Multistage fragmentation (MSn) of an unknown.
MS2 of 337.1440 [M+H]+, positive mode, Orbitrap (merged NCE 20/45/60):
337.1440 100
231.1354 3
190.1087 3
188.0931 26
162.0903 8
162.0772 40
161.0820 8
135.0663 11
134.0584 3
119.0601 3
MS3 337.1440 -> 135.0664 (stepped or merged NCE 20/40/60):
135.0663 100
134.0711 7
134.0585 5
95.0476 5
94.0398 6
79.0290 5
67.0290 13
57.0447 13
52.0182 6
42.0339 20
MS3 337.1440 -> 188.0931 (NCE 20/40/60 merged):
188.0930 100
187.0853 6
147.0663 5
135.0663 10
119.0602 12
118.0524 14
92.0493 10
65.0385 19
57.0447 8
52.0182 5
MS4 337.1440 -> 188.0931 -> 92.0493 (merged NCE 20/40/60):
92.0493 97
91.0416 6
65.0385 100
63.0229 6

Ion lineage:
C14H21N6O2S+ -(C8H14N2O2S)-> C6H7N4+
C14H21N6O2S+ -(C5H11NO2S)-> C9H10N5+
Question: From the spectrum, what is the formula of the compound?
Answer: C14H20N6O2S
Question: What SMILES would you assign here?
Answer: c12ccc(N3CC(CN(C)S(=O)(=O)C4CC4)C3)nn1c(C)nn2
